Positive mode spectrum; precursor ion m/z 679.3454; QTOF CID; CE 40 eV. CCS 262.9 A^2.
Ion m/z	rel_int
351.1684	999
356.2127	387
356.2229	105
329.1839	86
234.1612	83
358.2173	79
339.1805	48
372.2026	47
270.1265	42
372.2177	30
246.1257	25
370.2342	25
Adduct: [2M+Na]+
Formula: C19H24N2O3
Precursor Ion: C38H48N4NaO6+
Smiles: C12(CCOCC1)CN(C(=O)Cc1ccc(N3CCCC3=O)cc1)C2
